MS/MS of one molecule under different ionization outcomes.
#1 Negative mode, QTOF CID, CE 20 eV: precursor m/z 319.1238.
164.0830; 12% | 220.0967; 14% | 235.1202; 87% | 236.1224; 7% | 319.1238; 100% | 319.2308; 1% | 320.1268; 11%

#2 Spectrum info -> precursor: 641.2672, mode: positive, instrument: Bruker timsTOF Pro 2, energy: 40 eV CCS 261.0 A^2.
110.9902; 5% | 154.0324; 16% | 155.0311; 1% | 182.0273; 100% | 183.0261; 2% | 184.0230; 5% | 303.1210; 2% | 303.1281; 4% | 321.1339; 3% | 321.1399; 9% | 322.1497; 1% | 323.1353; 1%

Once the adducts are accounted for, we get 320.1311 from 319.1238 as [M-H]-; 320.1300 from 641.2672 as [2M+H]+.
Question: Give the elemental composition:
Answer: C15H20N4O2S
Question: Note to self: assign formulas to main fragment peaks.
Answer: from the [M-H]- precursor, 235.1202 C11H15N4O2-; 220.0967 C10H12N4O2-; 164.0830 C8H10N3O-
Question: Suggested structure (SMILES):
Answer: C(=O)(CN(C)C(=O)c1cccs1)Nc1cc(C(C)(C)C)n[nH]1
Question: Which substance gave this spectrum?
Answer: N-(3-tert-butyl-1H-pyrazol-5-yl)-2-[N-methyl-1-(thiophen-2-yl)formamido]acetamide
